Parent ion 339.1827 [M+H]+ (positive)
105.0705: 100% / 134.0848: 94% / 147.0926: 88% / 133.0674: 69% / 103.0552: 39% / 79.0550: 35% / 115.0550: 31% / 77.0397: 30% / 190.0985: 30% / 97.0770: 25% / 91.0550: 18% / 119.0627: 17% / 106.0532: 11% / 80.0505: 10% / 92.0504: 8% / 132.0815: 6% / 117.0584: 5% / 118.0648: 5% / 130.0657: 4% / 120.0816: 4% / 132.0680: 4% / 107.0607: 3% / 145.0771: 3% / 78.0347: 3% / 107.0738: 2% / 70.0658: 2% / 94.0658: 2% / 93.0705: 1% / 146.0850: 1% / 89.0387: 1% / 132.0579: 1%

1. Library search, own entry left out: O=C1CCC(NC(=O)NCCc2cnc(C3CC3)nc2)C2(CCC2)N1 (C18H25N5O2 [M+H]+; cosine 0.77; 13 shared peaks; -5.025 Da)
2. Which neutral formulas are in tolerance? C16H31FO2S2 (+1.4 ppm), C18H27ClN2O2 (-2.0 ppm), C19H22N4O2 (+3.4 ppm), C14H23ClN8 (+5.9 ppm); 37 CHNOPSFCl formulas within 10 ppm
3. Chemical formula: C19H22N4O2
4. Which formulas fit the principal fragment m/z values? 147.0926 C9H11N2+, 134.0848 C8H10N2+, 133.0674 C9H9O+, 115.0550 C9H7+, 105.0705 C8H9+, 103.0552 C8H7+, 79.0550 C6H7+, 77.0397 C6H5+
5. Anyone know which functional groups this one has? alcohol; urea; benzene ring; pyrimidine
6. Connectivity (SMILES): O=C(NCCc1cnc(C2CC2)nc1)NC1c2ccccc2CC1O
7. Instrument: Bruker timsTOF Pro 2
8. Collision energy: 60 eV
9. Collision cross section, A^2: 177.5
